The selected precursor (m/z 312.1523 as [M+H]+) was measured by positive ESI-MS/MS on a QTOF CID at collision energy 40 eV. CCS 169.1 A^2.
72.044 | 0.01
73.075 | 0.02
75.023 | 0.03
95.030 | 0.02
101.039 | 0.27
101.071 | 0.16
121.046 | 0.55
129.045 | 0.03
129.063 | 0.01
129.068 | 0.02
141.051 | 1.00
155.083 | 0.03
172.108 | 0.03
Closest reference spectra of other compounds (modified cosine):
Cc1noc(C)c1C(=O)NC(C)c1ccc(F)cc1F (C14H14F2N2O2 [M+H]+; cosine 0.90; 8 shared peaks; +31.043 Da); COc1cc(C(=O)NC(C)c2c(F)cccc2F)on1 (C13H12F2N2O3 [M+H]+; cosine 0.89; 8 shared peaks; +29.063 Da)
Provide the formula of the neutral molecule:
C15H19F2N3O2
Top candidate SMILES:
CC(c1cc(F)ccc1F)N(C)CC(=O)N1CCNC(=O)C1
